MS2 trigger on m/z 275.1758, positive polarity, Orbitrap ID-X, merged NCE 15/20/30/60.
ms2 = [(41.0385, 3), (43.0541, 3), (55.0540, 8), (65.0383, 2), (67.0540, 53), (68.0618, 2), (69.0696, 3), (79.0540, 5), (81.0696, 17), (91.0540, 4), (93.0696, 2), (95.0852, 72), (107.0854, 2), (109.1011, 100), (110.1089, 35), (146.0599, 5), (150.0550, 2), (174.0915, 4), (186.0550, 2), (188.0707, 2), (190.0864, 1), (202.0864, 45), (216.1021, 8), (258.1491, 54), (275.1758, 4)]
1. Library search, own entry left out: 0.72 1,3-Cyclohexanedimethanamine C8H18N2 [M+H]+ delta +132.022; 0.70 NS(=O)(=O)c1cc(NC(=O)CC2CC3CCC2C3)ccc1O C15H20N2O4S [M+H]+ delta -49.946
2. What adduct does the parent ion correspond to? [M+H]+
3. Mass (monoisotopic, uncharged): 274.1681
4. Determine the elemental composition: C16H22N2O2
5. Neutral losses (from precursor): H3N (ammonia) to 258.1491
6. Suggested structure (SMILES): COc1cc(OC2C(C)(C)C(N)C2(C)C)ccc1C#N
